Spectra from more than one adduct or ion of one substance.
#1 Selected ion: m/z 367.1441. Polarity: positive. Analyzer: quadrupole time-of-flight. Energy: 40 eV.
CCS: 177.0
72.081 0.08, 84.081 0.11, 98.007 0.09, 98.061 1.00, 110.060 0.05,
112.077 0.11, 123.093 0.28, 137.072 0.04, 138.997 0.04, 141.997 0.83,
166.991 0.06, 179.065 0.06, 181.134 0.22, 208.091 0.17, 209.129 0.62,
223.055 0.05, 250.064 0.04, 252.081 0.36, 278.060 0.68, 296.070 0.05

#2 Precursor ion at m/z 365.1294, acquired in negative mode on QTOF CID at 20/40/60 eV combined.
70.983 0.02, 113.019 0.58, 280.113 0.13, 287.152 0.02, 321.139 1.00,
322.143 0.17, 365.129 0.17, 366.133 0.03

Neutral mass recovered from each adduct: 366.1368 from 367.1441 as [M+H]+; 366.1367 from 365.1294 as [M-H]-.
- Which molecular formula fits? C16H22N4O4S
- Which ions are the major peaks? from the [M-H]- precursor, 321.139 C15H21N4O2S-; 113.019 C4H5N2S-
- Elucidated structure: O=C(O)c1csc(CNC(=O)C2CCCN(C(=O)N3CCCC3)C2)n1
